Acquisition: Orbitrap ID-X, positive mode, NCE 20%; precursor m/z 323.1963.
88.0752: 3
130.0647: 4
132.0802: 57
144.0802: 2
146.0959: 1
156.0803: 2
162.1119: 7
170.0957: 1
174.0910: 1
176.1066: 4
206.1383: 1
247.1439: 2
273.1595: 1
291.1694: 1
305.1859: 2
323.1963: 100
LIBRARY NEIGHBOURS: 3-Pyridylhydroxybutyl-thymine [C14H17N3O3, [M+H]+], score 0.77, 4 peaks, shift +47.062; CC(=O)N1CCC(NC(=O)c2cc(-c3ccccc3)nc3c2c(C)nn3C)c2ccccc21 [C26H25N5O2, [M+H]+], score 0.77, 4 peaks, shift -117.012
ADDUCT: [M+H]+
FORMULA: C17H26N2O4
SMILES: COCC(O)CN(CCO)CC(O)Cn1ccc2ccccc21
NAME: 1-[(2-HYDROXY-3-METHOXYPROPYL)(2-HYDROXYETHYL)AMINO]-3-(1H-INDOL-1-YL)PROPAN-2-OL
